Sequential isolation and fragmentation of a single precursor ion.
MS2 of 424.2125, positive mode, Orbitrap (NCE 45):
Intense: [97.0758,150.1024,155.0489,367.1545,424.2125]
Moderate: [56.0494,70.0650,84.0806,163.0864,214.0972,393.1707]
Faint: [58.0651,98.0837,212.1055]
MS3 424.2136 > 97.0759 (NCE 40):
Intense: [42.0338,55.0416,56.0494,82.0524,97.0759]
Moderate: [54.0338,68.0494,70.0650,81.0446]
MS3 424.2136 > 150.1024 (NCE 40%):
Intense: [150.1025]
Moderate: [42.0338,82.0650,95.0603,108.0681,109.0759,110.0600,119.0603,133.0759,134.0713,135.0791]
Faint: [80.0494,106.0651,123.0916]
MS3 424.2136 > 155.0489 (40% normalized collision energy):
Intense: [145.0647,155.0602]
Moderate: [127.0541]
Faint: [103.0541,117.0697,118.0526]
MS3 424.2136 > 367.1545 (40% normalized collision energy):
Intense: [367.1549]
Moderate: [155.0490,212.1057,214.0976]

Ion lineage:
C26H26N5O+ -(C21H17N3O)-> C5H9N2+
C26H26N5O+ -(C18H14N2O)-> C8H12N3+
C26H26N5O+ -(C15H19N5)-> C11H7O+
C26H26N5O+ -(C3H7N)-> C23H19N4O+
1. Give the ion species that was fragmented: [M+H]+
2. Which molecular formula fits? C26H25N5O
3. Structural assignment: C1CN(C)CCN1c1ccc(-c2ccc(NC(=O)c3cccc4ccccc34)cc2)nn1
